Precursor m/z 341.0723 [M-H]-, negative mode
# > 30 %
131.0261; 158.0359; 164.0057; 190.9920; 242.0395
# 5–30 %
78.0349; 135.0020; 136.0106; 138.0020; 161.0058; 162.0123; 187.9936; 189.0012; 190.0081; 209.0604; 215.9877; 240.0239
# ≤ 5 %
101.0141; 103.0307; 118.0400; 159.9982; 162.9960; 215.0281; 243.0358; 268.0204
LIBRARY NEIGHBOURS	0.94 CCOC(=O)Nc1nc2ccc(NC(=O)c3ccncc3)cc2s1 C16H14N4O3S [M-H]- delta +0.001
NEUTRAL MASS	342.0787
FORMULA	C16H14N4O3S
PRECURSOR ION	C16H13N4O3S-
SMILES	CCOC(=O)Nc1nc2ccc(NC(=O)c3cccnc3)cc2s1
INSTRUMENT	Bruker timsTOF Pro 2
COLLISION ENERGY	60 eV
CCS	185.0
